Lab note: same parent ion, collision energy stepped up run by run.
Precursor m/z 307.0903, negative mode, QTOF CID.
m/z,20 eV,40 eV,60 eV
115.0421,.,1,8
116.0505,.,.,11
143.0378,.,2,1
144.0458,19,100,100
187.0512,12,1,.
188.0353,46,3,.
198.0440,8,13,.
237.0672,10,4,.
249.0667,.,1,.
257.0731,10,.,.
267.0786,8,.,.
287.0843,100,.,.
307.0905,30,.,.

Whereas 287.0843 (C15H12FN2O3-) is the most intense fragment under gentle conditions, 144.0458 (C9H6NO-) prevails under harsh ones.
Question: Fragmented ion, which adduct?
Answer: [M-H]-
Question: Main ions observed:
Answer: 287.0843 C15H12FN2O3-; 237.0672 C14H9N2O2-; 198.0440 C11H6N2O2-; 187.0512 C10H7N2O2-; 144.0458 C9H6NO-; 116.0505 C8H6N-
Question: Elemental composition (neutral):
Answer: C15H14F2N2O3
Question: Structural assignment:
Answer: O=C(c1cc2ccccc2c(=O)[nH]1)N1CC(F)(F)CC1CO
Question: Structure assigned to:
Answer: 3-[4,4-difluoro-2-(hydroxymethyl)pyrrolidine-1-carbonyl]-1,2-dihydroisoquinolin-1-one
